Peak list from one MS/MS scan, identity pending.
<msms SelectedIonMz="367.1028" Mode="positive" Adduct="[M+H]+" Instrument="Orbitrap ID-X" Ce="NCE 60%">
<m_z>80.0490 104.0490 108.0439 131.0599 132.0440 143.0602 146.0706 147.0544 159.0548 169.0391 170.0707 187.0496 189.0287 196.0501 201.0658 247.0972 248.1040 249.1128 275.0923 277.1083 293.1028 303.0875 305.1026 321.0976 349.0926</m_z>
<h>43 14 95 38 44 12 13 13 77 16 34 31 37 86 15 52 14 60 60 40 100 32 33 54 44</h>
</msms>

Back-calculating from [M+H]+, 367.1028 - 1.0073 yields a neutral mass of 366.0955 Da.
My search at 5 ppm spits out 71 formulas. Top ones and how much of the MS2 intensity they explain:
C13H15ClN8O3 -0.1 ppm, 85%
C12H15N8O4P +0.4 ppm, 97%
C11H11FN10O4 +1.8 ppm, 84%
C9H13F3N10OS +2.4 ppm, 88%
C18H14N4O5 -2.4 ppm, 100%
Best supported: C18H14N4O5, mass error -2.4 ppm, RDBE 14.
Breaking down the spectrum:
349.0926 C18H13N4O4+, loss of water (H2O)
321.0976 C17H13N4O3+, loss of formic acid (or H2O + CO) (CH2O2)
293.1028 C16H13N4O2+, loss of C2H2O3
275.0923 C16H11N4O+, loss of C2H4O4
249.1128 C15H13N4+, loss of C3H2O5
247.0972 C15H11N4+, loss of C3H4O5
196.0501 C11H6N3O+, loss of C7H9NO4
108.0439 C6H6NO+, loss of C12H9N3O4
80.0490 C5H6N+, loss of C13H9N3O5
What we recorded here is 5-))2-(4-Carboxyanilino)pyrimidin-4-yl(amino(-2-hydroxybenzoic acid, with formula C18H14N4O5 and SMILES O=C(O)c1ccc(Nc2nccc(Nc3ccc(O)c(C(=O)O)c3)n2)cc1.
